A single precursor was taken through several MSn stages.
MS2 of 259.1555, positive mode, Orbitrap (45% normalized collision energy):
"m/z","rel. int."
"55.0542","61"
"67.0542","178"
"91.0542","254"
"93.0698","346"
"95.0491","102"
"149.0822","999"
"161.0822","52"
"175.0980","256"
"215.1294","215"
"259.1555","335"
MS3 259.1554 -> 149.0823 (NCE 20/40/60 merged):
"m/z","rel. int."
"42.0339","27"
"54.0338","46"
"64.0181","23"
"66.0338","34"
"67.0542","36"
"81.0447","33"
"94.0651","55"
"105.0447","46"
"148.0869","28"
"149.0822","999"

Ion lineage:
C14H19N4O+ -(C7H10O)-> C7H9N4+
Q: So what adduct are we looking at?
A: [M+H]+
Q: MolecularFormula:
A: C14H18N4O
Q: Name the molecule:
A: 3-{3-hydroxy-8-azabicyclo[3.2.1]octan-8-yl}-5,6-dimethylpyridazine-4-carbonitrile
Q: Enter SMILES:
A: C1C(O)CC2CCC1N2c1nnc(C)c(C)c1C#N
